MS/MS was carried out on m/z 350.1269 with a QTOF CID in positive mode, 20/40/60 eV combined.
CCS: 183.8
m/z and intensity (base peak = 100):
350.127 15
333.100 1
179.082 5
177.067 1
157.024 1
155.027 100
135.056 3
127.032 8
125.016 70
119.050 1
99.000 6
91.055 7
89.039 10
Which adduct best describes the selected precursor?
[M+H]+
Monoisotopic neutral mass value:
349.1193
PRECURSOR_FORMULA:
C17H21ClN3O3+
Annotated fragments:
155.027 C8H8ClO+; 125.016 C7H6Cl+; 89.039 C7H5+
Annotate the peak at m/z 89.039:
C7H5+
Which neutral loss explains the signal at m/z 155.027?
C9H13N3O2
Diagnostic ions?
125.016 = chlorobenzyl; 91.055 = benzyl/tropylium
Empirical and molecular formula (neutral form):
C17H20ClN3O3
Index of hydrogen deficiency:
9
Which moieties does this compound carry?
amide; methoxy; benzene ring; pyrazole; aryl chloride
Enter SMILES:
COc1c(Cl)cccc1CNC(=O)c1n[nH]c2c1CC(C)OC2C
Annotated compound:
rac-(5R,7S)-N-[(3-chloro-2-methoxyphenyl)methyl]-5,7-dimethyl-1H,4H,5H,7H-pyrano[3,4-c]pyrazole-3-carboxamide
